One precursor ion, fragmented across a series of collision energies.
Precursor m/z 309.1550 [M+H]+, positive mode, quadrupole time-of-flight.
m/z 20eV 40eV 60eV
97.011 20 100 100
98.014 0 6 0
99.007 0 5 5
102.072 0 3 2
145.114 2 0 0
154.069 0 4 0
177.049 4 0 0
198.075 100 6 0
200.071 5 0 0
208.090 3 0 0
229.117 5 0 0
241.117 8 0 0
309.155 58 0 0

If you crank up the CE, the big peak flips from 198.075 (C10H13FNS+) to 97.011 (C5H5S+).
Question: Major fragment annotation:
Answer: 198.075 C10H13FNS+, 97.011 C5H5S+
Question: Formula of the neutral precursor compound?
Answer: C15H21FN4S
Question: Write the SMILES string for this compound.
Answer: CN(Cc1ncc[nH]1)CC1CC(F)CN1Cc1cccs1
Question: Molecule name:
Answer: {[(2S,4S)-4-fluoro-1-[(thiophen-2-yl)methyl]pyrrolidin-2-yl]methyl}[(1H-imidazol-2-yl)methyl]methylamine
